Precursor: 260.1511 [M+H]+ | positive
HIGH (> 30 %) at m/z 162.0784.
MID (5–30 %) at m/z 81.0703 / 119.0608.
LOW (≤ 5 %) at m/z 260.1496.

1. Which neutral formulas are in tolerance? C13H17N5O (+2.0 ppm), C13H25NS2 (+3.8 ppm), C12H22ClN3O (-5.1 ppm), C7H19F2N5O3 (-6.8 ppm); 8 CHNOPSFCl formulas within 10 ppm
2. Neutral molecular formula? C13H17N5O
3. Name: 4-[(1-phenyl-1H-1,2,3,4-tetrazol-5-yl)amino]cyclohexan-1-ol
4. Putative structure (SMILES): c1cccc(-n2nnnc2NC2CCC(O)CC2)c1
5. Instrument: Bruker timsTOF Pro 2
6. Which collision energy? 20 eV
7. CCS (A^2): 163.4
